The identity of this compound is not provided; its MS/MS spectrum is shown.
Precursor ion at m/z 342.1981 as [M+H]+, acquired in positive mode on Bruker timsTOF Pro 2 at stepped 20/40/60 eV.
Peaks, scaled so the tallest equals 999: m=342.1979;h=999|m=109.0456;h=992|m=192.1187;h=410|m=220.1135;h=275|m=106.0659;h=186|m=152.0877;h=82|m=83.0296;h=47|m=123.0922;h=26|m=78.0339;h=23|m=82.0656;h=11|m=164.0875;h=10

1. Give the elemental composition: C20H24FN3O
2. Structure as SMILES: CC(NC(=O)C1CCCN(Cc2cccc(F)c2)C1)c1ccccn1
